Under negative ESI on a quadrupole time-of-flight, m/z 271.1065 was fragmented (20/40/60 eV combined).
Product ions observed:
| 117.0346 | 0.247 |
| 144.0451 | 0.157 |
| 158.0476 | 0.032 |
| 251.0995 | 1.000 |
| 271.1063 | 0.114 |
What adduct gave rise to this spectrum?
[M-H]-
Determine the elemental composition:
C13H15F3N2O
Major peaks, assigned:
251.0995 C13H13F2N2O-, 158.0476 C9H6N2O-, 144.0451 C9H6NO-, 117.0346 C8H5O-
Any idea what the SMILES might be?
O=C(NC(c1ccccc1)C(F)F)N1CC(CF)C1
Compound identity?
N-(2,2-difluoro-1-phenylethyl)-3-(fluoromethyl)azetidine-1-carboxamide
